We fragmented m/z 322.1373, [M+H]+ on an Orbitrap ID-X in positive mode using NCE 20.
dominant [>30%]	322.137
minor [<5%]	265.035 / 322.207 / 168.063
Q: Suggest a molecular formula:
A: C13H18F3N3O3
Q: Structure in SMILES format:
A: n1c(OC)cc(N2CCC(O)(C(F)(F)F)CC2)nc1COC
